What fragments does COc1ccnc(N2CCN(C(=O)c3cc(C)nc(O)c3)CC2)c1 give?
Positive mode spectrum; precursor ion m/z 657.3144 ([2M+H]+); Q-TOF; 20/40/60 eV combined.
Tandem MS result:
136.0411 Th, 15; 161.1310 Th, 12; 329.1612 Th, 100
